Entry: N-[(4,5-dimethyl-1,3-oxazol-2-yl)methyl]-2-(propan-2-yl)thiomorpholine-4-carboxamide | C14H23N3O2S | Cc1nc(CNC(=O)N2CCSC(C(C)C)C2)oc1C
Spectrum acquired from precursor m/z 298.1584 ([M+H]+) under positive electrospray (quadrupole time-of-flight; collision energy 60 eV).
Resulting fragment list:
No.	Ion m/z	Int.	label
1	68.0497	4	C4H6N+
2	69.0339	12	C4H5O+
3	69.0697	2	C5H9+
4	70.0290	6	C3H4NO+
5	82.0649	2	C5H8N+
6	88.0217	5	C3H6NS+
7	104.0165	14	C3H6NOS+
8	110.0604	100	C6H8NO+
9	116.0168	2	C4H6NOS+
Collision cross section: 173.8
